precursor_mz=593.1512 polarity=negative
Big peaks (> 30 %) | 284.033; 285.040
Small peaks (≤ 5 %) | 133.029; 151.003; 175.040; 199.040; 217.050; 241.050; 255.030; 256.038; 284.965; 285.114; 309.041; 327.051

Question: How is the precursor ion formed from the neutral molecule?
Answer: [M-H]-
Question: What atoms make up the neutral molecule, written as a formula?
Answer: C27H30O15
Question: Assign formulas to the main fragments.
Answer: 285.040 C15H9O6-, 284.033 C15H8O6-
Question: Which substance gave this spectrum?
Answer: Lonicerin
Question: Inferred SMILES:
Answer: CC1OC(OC2C(Oc3cc(O)c4c(=O)cc(-c5ccc(O)c(O)c5)oc4c3)OC(CO)C(O)C2O)C(O)C(O)C1O
Question: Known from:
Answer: Cynara cardunculus, Mentha x piperita, Lonicera japonica, Trachycarpus fortunei and others
Question: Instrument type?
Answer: Orbitrap ID-X
Question: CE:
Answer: NCE 60
